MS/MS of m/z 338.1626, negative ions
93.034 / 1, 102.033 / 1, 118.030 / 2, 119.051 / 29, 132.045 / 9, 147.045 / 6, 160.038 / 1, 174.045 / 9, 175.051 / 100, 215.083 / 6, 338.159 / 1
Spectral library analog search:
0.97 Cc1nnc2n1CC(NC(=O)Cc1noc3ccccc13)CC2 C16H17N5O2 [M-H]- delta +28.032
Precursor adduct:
[M-H]-
Neutral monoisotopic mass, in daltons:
339.1695
Which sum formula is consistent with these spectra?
C18H21N5O2
What's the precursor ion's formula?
C18H20N5O2-
Peak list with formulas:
215.083 C12H11N2O2-, 175.051 C9H7N2O2-, 132.045 C8H6NO-
Predicted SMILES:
CC(C)c1nnc2n1CC(NC(=O)Cc1noc3ccccc13)CC2
Instrument:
Bruker timsTOF Pro 2
Collision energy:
40 eV
Collision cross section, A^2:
188.1
